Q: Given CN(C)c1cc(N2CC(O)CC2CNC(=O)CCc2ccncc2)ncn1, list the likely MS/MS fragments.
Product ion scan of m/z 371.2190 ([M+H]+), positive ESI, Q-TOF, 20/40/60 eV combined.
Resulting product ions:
ions = [
    (82.0651, 4, "C5H8N+"),
    (95.0608, 6, "C5H7N2+"),
    (106.0654, 10, "C7H8N+"),
    (109.0637, 4),
    (123.0794, 4),
    (134.0611, 5, "C8H8NO+"),
    (138.0901, 2, "C8H12NO+"),
    (139.0982, 8, "C6H11N4+"),
    (151.0980, 6, "C7H11N4+"),
    (163.0982, 7, "C8H11N4+"),
    (177.1139, 4, "C9H13N4+"),
    (181.1089, 10, "C8H13N4O+"),
    (203.1296, 27, "C11H15N4+"),
    (220.1563, 2, "C11H18N5+"),
    (221.1401, 42, "C11H17N4O+"),
    (238.1659, 4, "C11H20N5O+"),
    (353.2080, 5, "C19H25N6O+"),
    (371.2197, 100, "C19H27N6O2+")
]
